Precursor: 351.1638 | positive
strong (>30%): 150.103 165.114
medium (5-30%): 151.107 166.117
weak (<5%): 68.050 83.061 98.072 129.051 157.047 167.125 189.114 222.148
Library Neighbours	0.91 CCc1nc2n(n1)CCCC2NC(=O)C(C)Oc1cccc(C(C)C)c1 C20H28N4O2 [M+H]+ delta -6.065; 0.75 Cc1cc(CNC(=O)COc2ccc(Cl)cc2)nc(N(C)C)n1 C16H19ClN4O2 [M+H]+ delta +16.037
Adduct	[M+H]+
Formula	C17H20F2N4O2
Precursor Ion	C17H21F2N4O2+
Fragments	165.114 C8H13N4+; 157.047 C8H7F2O+; 150.103 C8H12N3+
Name	2-(3,4-difluorophenoxy)-N-{2-ethyl-5H,6H,7H,8H-[1,2,4]triazolo[1,5-a]pyridin-8-yl}propanamide
Smiles	CCc1nc2n(n1)CCCC2NC(=O)C(C)Oc1ccc(F)c(F)c1
Instrument	Bruker timsTOF Pro 2
Collision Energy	40 eV
Ccs	184.7
